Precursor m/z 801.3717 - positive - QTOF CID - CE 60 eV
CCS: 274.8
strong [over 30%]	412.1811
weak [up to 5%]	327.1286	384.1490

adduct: [2M+Na]+
formula: C21H25F2N3O2
fragments: 384.1490 C19H21F2N3NaO2+
rdbe: 10
smiles: CC(C)c1nnc(C23CCC2CCN3C(=O)CCCc2c(F)cccc2F)o1
